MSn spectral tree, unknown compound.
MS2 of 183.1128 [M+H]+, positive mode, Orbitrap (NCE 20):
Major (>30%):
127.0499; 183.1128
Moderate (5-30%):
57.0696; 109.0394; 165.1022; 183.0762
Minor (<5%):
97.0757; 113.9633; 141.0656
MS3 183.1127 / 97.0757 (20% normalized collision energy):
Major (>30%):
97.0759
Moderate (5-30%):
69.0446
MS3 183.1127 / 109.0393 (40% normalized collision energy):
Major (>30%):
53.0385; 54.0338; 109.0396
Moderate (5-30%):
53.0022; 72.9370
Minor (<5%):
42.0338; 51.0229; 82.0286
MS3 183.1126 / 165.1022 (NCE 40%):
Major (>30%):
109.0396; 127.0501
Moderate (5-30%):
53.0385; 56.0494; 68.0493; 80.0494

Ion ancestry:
C9H15N2O2+, minus C4H6O2 gives C5H9N2+
C9H15N2O2+, minus C4H10O gives C5H5N2O+
C9H15N2O2+, minus H2O gives C9H13N2O+
Question: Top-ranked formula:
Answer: C9H14N2O2
Question: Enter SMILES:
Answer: CCC(C)n1nc(C(=O)O)cc1C
